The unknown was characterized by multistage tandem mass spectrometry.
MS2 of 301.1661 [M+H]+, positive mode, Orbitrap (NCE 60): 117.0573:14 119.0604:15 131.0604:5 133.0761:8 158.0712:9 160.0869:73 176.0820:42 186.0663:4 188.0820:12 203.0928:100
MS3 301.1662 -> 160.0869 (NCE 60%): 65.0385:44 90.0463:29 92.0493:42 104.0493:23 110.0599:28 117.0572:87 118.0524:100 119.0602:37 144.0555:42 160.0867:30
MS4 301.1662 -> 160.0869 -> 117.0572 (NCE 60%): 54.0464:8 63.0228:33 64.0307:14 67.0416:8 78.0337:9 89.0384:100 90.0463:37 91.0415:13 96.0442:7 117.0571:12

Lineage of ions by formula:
C16H21N4O2+ -(C7H11NO2)-> C9H10N3+ -(CH3N2)-> C8H7N+
1. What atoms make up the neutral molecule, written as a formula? C16H20N4O2
2. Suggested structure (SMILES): Cn1cc(-c2cncc(C(=O)NC3CCC(O)CC3)c2)cn1
